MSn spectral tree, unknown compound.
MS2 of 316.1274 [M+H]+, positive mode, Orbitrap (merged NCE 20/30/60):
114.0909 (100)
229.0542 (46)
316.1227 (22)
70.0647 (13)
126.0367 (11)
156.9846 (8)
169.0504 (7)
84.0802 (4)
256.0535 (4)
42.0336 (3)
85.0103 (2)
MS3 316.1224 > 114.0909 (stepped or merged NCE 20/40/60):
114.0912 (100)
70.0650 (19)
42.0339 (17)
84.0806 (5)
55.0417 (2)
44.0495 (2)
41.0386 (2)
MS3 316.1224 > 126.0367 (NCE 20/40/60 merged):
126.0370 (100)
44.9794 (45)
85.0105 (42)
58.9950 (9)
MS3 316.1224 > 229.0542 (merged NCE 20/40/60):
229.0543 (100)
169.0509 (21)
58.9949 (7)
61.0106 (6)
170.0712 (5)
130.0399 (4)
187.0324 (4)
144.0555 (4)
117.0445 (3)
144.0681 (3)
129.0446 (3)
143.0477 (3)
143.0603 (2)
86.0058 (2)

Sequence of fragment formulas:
C14H17F3N3O2+ -(C8H5F3N2O)-> C6H12NO+
Provide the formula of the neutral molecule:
C14H16F3N3O2
Give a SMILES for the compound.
FC(F)(F)c1cccc(C(=O)NCC(=O)NC2CCNC2)c1
